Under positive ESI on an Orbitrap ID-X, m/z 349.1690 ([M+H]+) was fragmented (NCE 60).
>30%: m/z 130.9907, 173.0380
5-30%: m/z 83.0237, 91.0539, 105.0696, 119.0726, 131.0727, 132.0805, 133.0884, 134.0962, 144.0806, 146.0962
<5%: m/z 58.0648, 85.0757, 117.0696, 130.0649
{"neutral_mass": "348.1620", "formula": "C17H24N4O2S", "smiles": "CC(C)n1cc(S(=O)(=O)N2CCN(C)CC2c2ccccc2)cn1"}
